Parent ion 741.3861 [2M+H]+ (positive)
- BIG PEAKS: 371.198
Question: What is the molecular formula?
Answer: C21H26N2O4
Question: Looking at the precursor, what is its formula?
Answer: C42H53N4O8+
Question: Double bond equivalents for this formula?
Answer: 10
Question: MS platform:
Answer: Bruker timsTOF Pro 2
Question: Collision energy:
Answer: 20 eV
Question: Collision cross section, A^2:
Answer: 273.5
